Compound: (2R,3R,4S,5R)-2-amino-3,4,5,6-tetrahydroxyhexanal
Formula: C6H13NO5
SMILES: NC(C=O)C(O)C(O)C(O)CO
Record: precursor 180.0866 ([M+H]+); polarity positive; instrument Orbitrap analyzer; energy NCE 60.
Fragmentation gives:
abundant [above 30% of base peak] at m/z 44.0493 [C2H6N+] 56.0492 [C3H6N+] 60.0441 [C2H6NO+] 72.0439 [C3H6NO+].
less abundant [5-30%] at m/z 42.0336 [C2H4N+] 43.0176 [C2H3O+] 69.0331 [C4H5O+].
